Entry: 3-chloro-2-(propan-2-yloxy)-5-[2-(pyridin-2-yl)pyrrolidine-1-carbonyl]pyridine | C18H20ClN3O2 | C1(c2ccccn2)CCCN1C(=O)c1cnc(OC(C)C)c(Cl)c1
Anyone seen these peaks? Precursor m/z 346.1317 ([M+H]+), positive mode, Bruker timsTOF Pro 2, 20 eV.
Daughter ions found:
346.1323 100 C18H21ClN3O2+
304.0851 67 C15H15ClN3O2+
155.9856 20 C6H3ClNO2+
198.0320 14 C9H9ClNO2+
149.1082 11 C9H13N2+
175.0873 6 C10H11N2O+
132.0813 5 C9H10N+
CCS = 188.3
